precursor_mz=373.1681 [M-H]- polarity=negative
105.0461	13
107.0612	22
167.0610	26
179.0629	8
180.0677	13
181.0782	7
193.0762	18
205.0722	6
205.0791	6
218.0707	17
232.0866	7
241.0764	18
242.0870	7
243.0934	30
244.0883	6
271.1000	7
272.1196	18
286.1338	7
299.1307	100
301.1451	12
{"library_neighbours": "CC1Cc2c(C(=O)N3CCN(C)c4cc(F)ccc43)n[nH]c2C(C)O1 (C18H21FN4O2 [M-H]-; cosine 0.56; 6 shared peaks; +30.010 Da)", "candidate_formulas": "C11H27FN6O5S (+1.6 ppm), C22H22N4O2 (+2.9 ppm), C14H23F5N4O2 (+3.4 ppm), C13H25F3N4O5 (-6.2 ppm), C14H30O11 (-9.2 ppm); 81 CHNOPSFCl formulas within 10 ppm", "formula": "C22H22N4O2", "fragments": "299.1307 C19H15N4-; 243.0934 C17H11N2-; 167.0610 C11H7N2-", "smiles": "CCN1CC(=Cc2cc3n(n2)CCC3)c2nc3ccccc3c(C(=O)O)c2C1", "instrument": "Bruker timsTOF Pro 2", "collision_energy": "60 eV", "ccs": "206.2"}
